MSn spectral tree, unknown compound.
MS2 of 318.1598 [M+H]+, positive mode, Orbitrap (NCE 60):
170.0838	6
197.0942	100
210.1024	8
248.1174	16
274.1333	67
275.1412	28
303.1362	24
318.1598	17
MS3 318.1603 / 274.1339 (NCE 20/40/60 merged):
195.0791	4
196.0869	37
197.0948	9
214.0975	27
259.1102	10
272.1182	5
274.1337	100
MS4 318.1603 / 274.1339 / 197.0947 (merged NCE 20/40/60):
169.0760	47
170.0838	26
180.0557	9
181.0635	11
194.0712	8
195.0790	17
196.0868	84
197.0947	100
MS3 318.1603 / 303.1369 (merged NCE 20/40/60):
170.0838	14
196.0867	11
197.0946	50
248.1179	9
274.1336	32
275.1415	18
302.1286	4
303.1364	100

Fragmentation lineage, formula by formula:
C20H20N3O+, minus C2H4O gives C18H16N3+, minus C6H5 gives C12H11N3+
C20H20N3O+, minus CH3 gives C19H17N3O+
FORMULA: C20H19N3O
SMILES: COc1ccc(N2C(C)=Nc3ccc(C)c4nc(C)cc2c34)cc1
NAME: 3-(4-methoxyphenyl)-2,5,7-trimethyl-3H-pyrido[4,3,2-de]quinazoline
